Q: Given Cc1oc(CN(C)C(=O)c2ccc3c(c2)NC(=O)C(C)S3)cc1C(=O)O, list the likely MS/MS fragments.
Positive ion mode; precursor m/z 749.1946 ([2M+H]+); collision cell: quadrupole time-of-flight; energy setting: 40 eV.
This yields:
121.0288/2 [C7H5O2+]; 139.0394/100 [C7H7O3+]; 192.0481/12 [C10H10NOS+]; 206.0274/74 [C10H8NO2S+]
